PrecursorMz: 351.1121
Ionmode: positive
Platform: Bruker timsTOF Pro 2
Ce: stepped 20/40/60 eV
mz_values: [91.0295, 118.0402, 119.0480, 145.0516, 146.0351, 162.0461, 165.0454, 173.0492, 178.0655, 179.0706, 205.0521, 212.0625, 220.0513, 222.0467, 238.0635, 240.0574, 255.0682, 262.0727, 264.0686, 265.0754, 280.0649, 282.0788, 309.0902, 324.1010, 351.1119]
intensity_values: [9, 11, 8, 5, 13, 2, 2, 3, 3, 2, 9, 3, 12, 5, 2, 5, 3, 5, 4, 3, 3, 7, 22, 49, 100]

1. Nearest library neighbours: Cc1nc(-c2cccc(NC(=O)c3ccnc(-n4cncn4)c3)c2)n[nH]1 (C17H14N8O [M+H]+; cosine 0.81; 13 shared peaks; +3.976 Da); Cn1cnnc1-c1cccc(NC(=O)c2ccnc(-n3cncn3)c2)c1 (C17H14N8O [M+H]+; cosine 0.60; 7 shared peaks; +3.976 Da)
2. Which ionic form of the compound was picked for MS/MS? [M+H]+
3. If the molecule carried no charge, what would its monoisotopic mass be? 350.1040
4. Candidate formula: C16H11FN8O
5. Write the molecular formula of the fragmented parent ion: C16H12FN8O+
6. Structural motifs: amide, benzene ring, pyridine, aryl fluoride
7. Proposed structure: O=C(Nc1ccc(F)c(-c2nc[nH]n2)c1)c1ccnc(-n2cncn2)c1
